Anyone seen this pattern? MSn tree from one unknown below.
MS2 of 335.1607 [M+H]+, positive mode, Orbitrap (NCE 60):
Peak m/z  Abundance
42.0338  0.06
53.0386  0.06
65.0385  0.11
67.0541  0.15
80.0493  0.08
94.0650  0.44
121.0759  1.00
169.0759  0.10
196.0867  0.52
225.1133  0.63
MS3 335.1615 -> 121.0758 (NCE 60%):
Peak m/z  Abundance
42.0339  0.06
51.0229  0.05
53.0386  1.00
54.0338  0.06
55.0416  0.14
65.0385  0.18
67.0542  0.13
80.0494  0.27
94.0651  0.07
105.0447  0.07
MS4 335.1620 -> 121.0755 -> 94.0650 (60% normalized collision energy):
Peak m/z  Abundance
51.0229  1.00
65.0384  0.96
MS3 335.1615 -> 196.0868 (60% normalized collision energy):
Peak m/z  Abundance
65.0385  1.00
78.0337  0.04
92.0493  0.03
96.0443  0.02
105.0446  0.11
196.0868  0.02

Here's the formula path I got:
C18H19N6O+ -(C11H10N4O)-> C7H9N2+ -(CHN)-> C6H8N+
C18H19N6O+ -(C6H9N3O)-> C12H10N3+
FORMULA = C18H18N6O
SMILES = c1cncc(-c2nc3c(c(NCc4nc(C5CC5)no4)n2)CCC3)c1
